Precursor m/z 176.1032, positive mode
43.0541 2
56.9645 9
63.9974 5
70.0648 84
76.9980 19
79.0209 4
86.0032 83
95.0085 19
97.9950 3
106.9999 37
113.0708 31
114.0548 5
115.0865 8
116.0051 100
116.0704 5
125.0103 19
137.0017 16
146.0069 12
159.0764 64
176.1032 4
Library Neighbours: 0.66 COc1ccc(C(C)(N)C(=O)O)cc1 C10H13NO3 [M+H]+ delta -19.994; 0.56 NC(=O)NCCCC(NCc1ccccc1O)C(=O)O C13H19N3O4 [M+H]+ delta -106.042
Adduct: [M+H]+
Neutral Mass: 175.0957
Candidate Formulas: C6H13N3O3 (+1.3 ppm)
Formula: C6H13N3O3
Fragments: 159.0764 C6H11N2O3+; 116.0704 C5H10NO2+; 115.0865 C5H11N2O+; 114.0548 C5H8NO2+; 113.0708 C5H9N2O+; 70.0648 C4H8N+
Neutral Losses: H3N (ammonia) to 159.0764
Smiles: NC(=O)NCCCC(N)C(=O)O
Name: citrulline
Reported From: Caenorhabditis elegans, Homo sapiens, Escherichia coli, Allium sativum and others
Instrument: Orbitrap ID-X
Collision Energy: merged NCE 15/20/60
